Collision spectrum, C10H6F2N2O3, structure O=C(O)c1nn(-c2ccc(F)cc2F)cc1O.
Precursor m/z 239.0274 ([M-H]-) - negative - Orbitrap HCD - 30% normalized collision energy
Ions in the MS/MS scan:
(239.027, 2)
(168.026, 58)
(157.010, 4)
(148.020, 5)
(128.031, 12)
(120.025, 4)
(113.020, 100)
(111.025, 2)
